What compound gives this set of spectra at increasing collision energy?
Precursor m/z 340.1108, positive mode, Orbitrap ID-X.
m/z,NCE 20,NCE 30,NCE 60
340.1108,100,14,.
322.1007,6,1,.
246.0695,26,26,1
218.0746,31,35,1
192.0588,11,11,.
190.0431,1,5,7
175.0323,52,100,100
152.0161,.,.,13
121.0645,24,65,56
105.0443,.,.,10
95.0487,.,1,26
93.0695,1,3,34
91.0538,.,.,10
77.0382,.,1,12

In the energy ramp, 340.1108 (C18H18N3O2S+) starts as the base peak and 175.0323 (C9H7N2S+) ends as it.
1. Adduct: [M+H]+
2. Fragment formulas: 246.0695 C12H12N3OS+, 218.0746 C11H12N3S+, 192.0588 C9H10N3S+, 175.0323 C9H7N2S+, 121.0645 C8H9O+, 95.0487 C6H7O+, 93.0695 C7H9+, 77.0382 C6H5+
3. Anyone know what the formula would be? C18H17N3O2S
4. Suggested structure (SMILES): CC(Oc1ccccc1)C(=O)NCc1nccnc1-c1ccsc1
